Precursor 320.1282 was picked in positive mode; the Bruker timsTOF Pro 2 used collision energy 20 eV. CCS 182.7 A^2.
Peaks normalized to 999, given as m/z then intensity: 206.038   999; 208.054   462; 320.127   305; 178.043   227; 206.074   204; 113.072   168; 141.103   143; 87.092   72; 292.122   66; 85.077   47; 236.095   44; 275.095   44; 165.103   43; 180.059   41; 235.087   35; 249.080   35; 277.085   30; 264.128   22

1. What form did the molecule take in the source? [M+H]+
2. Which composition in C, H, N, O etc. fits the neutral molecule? C15H18ClN5O
3. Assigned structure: Clc1cccc(-n2nnc(C(=O)N3CCNCC3)c2CC)c1
